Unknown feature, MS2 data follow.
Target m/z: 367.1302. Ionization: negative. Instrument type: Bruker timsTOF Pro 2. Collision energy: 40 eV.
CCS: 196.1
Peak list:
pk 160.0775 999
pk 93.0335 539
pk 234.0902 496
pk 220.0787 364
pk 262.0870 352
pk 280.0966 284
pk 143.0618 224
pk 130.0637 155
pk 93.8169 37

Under [M+HCOO]-, neutral M equals 367.1302 - 44.9982 = 322.1320 Da.
Mass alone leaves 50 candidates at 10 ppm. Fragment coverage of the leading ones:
C19H18N2O3 +0.8 ppm, 99%
C13H19N6O2P +4.0 ppm, 99%
C12H15FN8O2 +5.6 ppm, 91%
C17H15FN6 -6.9 ppm, 99%
No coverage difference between C19H18N2O3 and C17H15FN6 was observed; formula = C19H18N2O3 (+0.8 ppm, RDBE 12).
Top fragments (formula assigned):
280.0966 C17H14NO3-, loss of C3H5NO2
262.0870 C17H12NO2-, loss of C3H7NO3
220.0787 C15H10NO-, loss of C5H9NO4
160.0775 C10H10NO-, loss of C10H9NO4
93.0335 C6H5O-, loss of C14H14N2O4
Suggested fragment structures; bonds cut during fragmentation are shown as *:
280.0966 *C1(O)CCN(C(=O)c2ccccc2Oc2ccccc2)C1
262.0870 *C1(*)CCN(C(=O)c2ccccc2Oc2ccccc2)C1
93.0335 *Oc1ccccc1
Result: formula C19H18N2O3, SMILES N#CCC1(O)CCN(C(=O)c2ccccc2Oc2ccccc2)C1
